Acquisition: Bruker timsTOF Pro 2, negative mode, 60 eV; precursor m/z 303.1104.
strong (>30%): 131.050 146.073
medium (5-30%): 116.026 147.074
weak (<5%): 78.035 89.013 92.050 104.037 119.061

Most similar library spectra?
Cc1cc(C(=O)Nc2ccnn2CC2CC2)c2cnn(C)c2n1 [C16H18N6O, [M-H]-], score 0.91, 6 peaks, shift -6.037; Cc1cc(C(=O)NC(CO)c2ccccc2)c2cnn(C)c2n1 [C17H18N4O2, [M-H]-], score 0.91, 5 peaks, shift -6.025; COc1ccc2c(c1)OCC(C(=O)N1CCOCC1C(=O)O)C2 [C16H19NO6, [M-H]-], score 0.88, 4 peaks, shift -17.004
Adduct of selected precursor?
[M-H]-
Empirical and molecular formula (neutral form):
C14H16N4O4
Which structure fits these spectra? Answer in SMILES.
Cc1cc(C(=O)N2CCOCC2C(=O)O)c2cnn(C)c2n1
